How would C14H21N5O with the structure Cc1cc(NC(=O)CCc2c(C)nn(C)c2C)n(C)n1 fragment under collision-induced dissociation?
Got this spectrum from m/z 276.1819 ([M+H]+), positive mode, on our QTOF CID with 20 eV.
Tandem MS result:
112.0873 <60> [C5H10N3+] | 123.0921 <47> [C7H11N2+] | 165.1024 <6> [C9H13N2O+] | 276.1820 <100> [C14H22N5O+]
